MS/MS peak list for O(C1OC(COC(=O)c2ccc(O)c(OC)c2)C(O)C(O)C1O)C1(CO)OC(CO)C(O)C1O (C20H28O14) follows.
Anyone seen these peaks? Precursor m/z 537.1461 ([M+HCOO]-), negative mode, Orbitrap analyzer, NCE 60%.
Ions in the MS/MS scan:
167.0350 (100, C8H7O4-), 123.0452 (65, C7H7O2-), 209.0451 (36, C10H9O5-), 152.0115 (21, C7H4O4-), 108.0217 (14, C6H4O2-), 71.0138 (14, C3H3O2-), 59.0137 (13, C2H3O2-), 166.0272 (11, C8H6O4-), 91.0189 (9, C6H3O-), 151.0037 (8, C7H3O4-), 101.0244 (8, C4H5O3-), 181.0505 (7, C9H9O4-), 194.0217 (6, C9H6O5-), 89.0244 (5, C3H5O3-), 113.0245 (5, C5H5O3-), 87.0088 (4, C3H3O3-), 269.0657 (4, C12H13O7-), 85.0295 (4, C4H5O2-), 296.0525 (3, C13H12O8-), 153.0193 (2, C7H5O4-)
